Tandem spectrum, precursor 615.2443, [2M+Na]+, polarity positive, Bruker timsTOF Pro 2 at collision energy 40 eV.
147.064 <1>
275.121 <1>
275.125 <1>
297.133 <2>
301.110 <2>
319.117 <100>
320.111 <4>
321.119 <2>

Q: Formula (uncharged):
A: C16H16N4O2
Q: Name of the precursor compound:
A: (4-cyclopropyl-5-methyl-4H-1,2,4-triazol-3-yl)methyl 1H-indole-7-carboxylate
Q: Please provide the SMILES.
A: c1(C)nnc(COC(=O)c2cccc3cc[nH]c23)n1C1CC1
